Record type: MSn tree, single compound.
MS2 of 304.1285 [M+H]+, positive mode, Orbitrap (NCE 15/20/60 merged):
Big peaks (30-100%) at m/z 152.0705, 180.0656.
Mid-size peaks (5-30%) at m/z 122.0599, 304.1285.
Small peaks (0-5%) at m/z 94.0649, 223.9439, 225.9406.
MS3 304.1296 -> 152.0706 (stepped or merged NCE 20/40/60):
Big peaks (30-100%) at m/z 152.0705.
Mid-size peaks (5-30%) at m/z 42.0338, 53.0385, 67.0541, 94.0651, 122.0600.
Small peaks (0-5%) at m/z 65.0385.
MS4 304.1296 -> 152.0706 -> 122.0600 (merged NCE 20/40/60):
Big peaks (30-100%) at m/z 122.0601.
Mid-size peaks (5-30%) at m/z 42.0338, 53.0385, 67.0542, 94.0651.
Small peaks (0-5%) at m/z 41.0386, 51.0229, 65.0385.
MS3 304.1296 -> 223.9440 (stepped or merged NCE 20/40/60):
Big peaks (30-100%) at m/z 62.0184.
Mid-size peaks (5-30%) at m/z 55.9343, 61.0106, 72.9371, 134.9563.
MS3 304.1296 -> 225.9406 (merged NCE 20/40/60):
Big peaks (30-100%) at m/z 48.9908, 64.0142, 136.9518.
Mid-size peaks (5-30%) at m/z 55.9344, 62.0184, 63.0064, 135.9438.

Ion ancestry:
C15H18N3O4+ -(C7H8N2O2)-> C8H10NO2+ -(CH2O)-> C7H8NO+
Formula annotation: C15H17N3O4
Any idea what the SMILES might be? COc1ccc(NC(=O)Cn2cc(OC)c(=O)cc2C)cn1
Record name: 2-(5-methoxy-2-methyl-4-oxopyridin-1(4H)-yl)-N-(6-methoxypyridin-3-yl)acetamide
